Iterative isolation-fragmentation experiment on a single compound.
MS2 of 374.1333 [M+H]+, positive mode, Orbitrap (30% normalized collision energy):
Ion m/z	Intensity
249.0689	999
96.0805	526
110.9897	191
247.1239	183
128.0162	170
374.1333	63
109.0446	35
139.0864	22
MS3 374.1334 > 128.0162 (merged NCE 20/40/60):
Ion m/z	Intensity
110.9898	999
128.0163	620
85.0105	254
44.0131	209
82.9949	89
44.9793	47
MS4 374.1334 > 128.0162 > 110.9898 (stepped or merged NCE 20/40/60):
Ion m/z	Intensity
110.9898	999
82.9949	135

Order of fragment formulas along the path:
C19H21FN3O2S+ -(C14H15FN2O)-> C5H6NOS+ -(H3N)-> C5H3OS+
formula	C19H20FN3O2S
smiles	O=C(NC1CC2CC1N(C(=O)NCc1cccc(F)c1)C2)c1cccs1
name	N-[(3-FLUOROPHENYL)METHYL]-6-(THIOPHENE-2-AMIDO)-2-AZABICYCLO[2.2.1]HEPTANE-2-CARBOXAMIDE
